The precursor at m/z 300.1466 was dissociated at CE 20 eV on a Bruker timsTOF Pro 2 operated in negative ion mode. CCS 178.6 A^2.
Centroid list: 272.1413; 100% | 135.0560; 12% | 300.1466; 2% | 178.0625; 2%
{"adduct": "[M-H]-", "formula": "C15H19N5O2", "fragments": "272.1413 C15H18N3O2-, 135.0560 C7H7N2O-", "smiles": "CC1(C2CCN(C(=O)c3cc(=O)[nH]c(C4CC4)n3)CC2)N=N1"}
